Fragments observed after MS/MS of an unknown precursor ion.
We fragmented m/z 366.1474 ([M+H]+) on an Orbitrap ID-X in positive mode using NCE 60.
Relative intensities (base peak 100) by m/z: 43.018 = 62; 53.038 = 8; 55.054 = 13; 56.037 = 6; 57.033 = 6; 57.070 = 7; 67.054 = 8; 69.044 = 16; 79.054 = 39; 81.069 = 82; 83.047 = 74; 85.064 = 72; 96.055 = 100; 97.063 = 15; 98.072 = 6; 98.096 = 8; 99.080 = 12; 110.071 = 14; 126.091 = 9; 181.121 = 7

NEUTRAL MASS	365.1409
PRECURSOR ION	C17H24N3O4S+
FORMULA	C17H23N3O4S
GROUPS	sulfonamide; benzene ring; pyrazole
SMILES	O=S(=O)(CCOc1ccccc1)Nc1cnn(CC2CCCCO2)c1
